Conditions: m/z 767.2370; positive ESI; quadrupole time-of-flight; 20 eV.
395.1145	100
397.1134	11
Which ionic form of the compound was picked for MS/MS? [2M+Na]+. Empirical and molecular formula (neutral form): C20H21ClN2O3. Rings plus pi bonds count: 11.
